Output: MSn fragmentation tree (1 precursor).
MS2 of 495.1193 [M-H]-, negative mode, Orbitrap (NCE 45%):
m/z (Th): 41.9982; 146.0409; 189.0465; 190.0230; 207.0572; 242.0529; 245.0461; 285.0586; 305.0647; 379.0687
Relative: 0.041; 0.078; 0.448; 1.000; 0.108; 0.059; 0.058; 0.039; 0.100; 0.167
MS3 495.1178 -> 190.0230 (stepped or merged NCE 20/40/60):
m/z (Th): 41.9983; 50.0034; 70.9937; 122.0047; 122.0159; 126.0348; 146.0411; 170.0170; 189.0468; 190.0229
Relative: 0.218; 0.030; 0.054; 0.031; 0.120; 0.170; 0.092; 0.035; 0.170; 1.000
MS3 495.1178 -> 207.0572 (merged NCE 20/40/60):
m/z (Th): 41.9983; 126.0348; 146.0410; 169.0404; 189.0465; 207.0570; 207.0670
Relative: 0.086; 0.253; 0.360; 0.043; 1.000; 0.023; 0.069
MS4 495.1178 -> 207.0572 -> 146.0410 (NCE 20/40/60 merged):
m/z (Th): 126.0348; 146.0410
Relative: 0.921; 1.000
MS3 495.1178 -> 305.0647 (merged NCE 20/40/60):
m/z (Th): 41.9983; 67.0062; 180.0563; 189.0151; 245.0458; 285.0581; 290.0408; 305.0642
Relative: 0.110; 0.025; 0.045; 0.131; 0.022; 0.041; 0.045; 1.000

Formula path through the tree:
C24H15F4N6O2- -(C18H12FN3O)-> C6H3F3N3O-
1. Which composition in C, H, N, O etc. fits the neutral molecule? C24H16F4N6O2
2. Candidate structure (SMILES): Cc1c(NC(=O)c2cc(C(N)=O)nc3cc(F)ccc23)c(C(F)(F)F)nn1Cc1ccc(C#N)cc1
